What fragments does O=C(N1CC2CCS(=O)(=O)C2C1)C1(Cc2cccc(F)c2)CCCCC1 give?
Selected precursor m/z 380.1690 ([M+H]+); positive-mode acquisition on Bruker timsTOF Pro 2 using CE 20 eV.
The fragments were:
[
  109.0454 = 11 C7H6F+
  123.0610 = 9 C8H8F+
  162.0591 = 38 C6H12NO2S+
  191.1238 = 100 C13H16F+
  380.1693 = 20 C20H27FNO3S+
]
CCS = 182.8
